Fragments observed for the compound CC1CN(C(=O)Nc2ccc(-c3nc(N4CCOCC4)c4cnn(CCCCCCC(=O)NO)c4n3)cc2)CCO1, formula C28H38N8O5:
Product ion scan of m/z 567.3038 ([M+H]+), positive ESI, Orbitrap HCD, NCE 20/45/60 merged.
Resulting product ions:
Product m/z,norm. int.,ion
567.3057,26,C28H39N8O5+
466.2186,6,C23H28N7O4+
448.2092,79,C23H26N7O3+
433.1992,6,C23H25N6O3+
404.1824,6,C21H22N7O2+
335.1230,6,
323.1253,100,C16H15N6O2+
279.0990,26,
236.0565,10,
128.0699,9,C6H10NO2+
102.0909,10,C5H12NO+
70.0283,8,C3H4NO+
55.0539,6,C4H7+
